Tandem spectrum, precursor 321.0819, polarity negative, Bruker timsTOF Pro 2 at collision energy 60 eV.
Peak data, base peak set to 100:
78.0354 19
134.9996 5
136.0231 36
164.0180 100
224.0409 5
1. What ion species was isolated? [M-H]-
2. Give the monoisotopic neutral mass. 322.0888
3. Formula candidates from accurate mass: C17H14N4OS (+1.1 ppm), C7H18ClF2N6O2P (+2.0 ppm), C10H11FN10S (+5.9 ppm), C10H21Cl2FN2O4 (+9.1 ppm), C7H20Cl2N6O4 (-9.7 ppm); 73 CHNOPSFCl formulas within 10 ppm
4. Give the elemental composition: C17H14N4OS
5. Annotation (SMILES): Cc1cc(Sc2ncccn2)ccc1NC(=O)c1ccncc1
